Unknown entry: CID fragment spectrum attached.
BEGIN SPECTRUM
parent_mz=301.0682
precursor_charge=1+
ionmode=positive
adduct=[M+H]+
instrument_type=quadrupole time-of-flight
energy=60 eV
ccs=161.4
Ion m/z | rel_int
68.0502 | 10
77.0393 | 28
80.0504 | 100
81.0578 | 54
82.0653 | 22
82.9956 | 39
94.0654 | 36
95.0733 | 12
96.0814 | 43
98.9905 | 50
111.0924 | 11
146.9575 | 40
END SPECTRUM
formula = C12H16N2O3S2
smiles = Cc1noc(C)c1CC(C)NS(=O)(=O)c1cccs1
name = N-[1-(3,5-dimethyl-1,2-oxazol-4-yl)propan-2-yl]thiophene-2-sulfonamide
